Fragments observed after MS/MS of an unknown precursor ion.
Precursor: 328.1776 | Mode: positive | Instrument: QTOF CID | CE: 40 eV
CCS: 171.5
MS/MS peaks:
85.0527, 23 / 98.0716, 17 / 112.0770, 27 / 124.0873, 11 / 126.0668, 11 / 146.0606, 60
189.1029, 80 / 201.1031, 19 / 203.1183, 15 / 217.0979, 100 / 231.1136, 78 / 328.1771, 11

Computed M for [M+H]+: 328.1776 - 1.0073 = 327.1703
Tolerance 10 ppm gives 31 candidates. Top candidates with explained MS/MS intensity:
C12H24F3N5S -0.4 ppm, 94%
C14H22FN5O3 -1.1 ppm, 100%
C17H21N5O2 +2.4 ppm, 100%
C12H22ClN9 +5.1 ppm, 94%
Tie-break: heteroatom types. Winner C17H21N5O2 (+2.4 ppm, RDBE 10); runner-up C14H22FN5O3 needs more element kinds.
What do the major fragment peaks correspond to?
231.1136 C13H15N2O2+, loss of C4H7N3
217.0979 C12H13N2O2+, loss of C5H9N3
201.1031 C12H13N2O+, loss of C5H9N3O
189.1029 C11H13N2O+, loss of C6H9N3O
146.0606 C9H8NO+, loss of C8H14N4O
112.0770 C6H10NO+, loss of C11H12N4O
98.0716 C4H8N3+, loss of C13H14N2O2
Suggested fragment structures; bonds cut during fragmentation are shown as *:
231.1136 *C1CN(CCOc2ccccc2C#N)CCO1
217.0979 *CN(CCO*)CCOc1ccccc1C#N
201.1031 *CCN(C*)CCOc1ccccc1C#N
146.0606 *CCOc1ccccc1C#N
So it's CCn1cnnc1C1CN(CCOc2ccccc2C#N)CCO1, which fits C17H21N5O2.
Stereoisomers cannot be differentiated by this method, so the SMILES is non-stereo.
